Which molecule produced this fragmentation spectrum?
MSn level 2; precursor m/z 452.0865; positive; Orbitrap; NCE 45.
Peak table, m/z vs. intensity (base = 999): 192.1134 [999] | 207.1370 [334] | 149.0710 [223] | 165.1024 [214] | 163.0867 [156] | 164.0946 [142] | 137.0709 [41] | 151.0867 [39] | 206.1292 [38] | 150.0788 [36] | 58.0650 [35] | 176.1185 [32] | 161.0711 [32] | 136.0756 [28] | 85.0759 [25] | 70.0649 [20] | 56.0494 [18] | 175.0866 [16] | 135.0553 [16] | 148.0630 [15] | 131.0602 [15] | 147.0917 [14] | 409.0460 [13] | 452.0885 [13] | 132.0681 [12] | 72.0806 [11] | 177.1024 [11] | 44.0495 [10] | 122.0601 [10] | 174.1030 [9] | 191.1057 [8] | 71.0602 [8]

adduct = [M+H]+
formula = C20H22ClN3O3S2
smiles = N(c1ccc(OC)c(N2CCNCC2)c1)S(=O)(=O)c1sc2ccc(Cl)cc2c1C
